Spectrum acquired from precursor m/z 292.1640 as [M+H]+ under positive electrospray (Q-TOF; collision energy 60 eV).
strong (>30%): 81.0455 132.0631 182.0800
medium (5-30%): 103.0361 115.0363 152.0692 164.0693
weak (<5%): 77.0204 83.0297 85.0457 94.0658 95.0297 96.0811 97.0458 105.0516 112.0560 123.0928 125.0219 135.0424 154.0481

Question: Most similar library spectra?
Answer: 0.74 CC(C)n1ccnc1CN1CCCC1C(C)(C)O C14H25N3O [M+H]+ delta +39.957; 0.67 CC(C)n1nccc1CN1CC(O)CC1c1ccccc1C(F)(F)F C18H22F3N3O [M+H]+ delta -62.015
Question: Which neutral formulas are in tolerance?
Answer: C10H21F4N3O2 (-0.9 ppm), C13H20F3N3O (+3.0 ppm), C13H23F2N3S (-4.6 ppm), C11H25N5S2 (+5.4 ppm); 15 CHNOPSFCl formulas within 10 ppm
Question: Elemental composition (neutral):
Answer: C13H20F3N3O
Question: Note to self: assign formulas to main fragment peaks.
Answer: 182.0800 C7H11F3NO+; 152.0692 C6H9F3N+; 132.0631 C6H8F2N+
Question: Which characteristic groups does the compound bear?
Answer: alcohol; tertiary amine; piperidine; imidazole; trifluoromethyl
Question: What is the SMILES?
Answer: CC(C)n1ccnc1CN1CCC(O)(C(F)(F)F)CC1
